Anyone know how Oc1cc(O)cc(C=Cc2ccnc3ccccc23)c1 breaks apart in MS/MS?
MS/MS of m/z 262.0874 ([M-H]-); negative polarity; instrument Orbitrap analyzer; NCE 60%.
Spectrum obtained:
{41.0029 / 100 | 65.0393 / 44 <C5H5-> | 152.0503 / 34 <C11H6N-> | 216.0813 / 21 <C16H10N-> | 220.0761 / 13}
